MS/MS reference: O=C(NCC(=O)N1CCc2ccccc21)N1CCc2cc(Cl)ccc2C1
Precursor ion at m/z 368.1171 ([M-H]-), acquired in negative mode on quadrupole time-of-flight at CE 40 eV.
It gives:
>30%	118.066 [C8H8N-]	116.050 [C8H6N-]	249.044 [C12H10ClN2O2-]
5-30%	81.993 [C3NO2-]	164.028 [C9H7ClN-]	201.067 [C11H9N2O2-]	219.033 [C11H8ClN2O-]
<5%	175.087 [C10H11N2O-]
Collision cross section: 190.2
